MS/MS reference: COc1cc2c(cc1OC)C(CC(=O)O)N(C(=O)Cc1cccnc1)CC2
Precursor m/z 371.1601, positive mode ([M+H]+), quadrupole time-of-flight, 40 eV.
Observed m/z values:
92.0496	99	C6H6N+
93.0569	45	C6H7N+
120.0448	121	C7H6NO+
138.0550	30	C7H8NO2+
159.0804	21	C11H11O+
160.0886	114	C11H12O+
165.0915	83	C10H13O2+
176.0816	90	C11H12O2+
177.0808	42	C10H11NO2+
178.0864	25	C10H12NO2+
179.1069	21	C11H15O2+
189.0912	46	C12H13O2+
191.1071	211	C12H15O2+
192.1025	999	C11H14NO2+
208.1340	47	C12H18NO2+
217.0862	47	C13H13O3+
234.1128	29	C13H16NO3+
311.1401	31	C18H19N2O3+
Collision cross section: 196.5
